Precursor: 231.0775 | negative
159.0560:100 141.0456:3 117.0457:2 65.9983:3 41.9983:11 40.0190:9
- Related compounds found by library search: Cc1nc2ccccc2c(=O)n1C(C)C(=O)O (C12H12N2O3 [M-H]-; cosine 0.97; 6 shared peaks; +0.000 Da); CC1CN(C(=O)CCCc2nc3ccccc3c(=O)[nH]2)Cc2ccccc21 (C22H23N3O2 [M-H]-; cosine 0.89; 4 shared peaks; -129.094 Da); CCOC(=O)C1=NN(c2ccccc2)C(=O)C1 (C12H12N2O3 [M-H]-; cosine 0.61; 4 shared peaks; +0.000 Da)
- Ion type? [M-H]-
- exact_mass_neutral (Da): 232.0848
- Elemental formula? C12H12N2O3
- Fragment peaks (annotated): 159.0560 C9H7N2O-, 141.0456 C9H5N2-, 41.9983 CNO-
- Deduced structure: Cc1nc2ccccc2c(=O)n1CCC(=O)O
- Which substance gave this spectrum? 3-(2-METHYL-4-OXO-4H-QUINAZOLIN-3-YL)-PROPIONIC ACID
- MS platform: Orbitrap ID-X, MSn scans merged into one pseudo-MS2
- Which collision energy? NCE 15/20/40/60 merged
